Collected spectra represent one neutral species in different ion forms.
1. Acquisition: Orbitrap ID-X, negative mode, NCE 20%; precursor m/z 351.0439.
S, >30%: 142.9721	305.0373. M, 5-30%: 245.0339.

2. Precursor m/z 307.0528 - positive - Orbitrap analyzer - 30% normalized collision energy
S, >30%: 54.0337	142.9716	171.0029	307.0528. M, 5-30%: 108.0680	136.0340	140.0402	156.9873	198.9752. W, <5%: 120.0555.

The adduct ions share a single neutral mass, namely 306.0457 from 351.0439 as [M+HCOO]-; 306.0455 from 307.0528 as [M+H]+.
formula: C12H11ClN6S
fragments: from the [M+H]+ precursor, 171.0029 C8H8ClS+, 156.9873 C7H6ClS+, 142.9716 C6H4ClS+, 136.0340 C8H8S+
smiles: Clc1ccc(SCCNc2ccc3nnnn3n2)cc1
